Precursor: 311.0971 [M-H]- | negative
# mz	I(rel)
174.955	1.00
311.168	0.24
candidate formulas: C16H16N4OS (-0.3 ppm), C17H22Cl2O (-1.3 ppm), C11H19F2N2O4P (-2.2 ppm), C13H14F2N4O3 (+3.1 ppm), C13H17FN4O2S (-4.0 ppm); 25 CHNOPSFCl formulas within 5 ppm
formula: C16H16N4OS
precursor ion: C16H15N4OS-
instrument: Orbitrap ID-X
collision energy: NCE 20
